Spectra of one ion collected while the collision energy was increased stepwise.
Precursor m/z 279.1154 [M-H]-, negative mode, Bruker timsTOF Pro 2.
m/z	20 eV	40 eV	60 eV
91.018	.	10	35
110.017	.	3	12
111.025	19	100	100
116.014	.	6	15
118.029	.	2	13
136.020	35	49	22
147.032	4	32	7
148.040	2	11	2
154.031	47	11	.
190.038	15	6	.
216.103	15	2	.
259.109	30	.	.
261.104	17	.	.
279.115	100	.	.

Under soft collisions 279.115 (C14H16FN2O3-) leads; under hard collisions 111.025 (C6H4FO-) leads.
Formula	C14H17FN2O3
Smiles	NC(=O)CN(C(=O)c1c(O)cccc1F)C1CCCC1
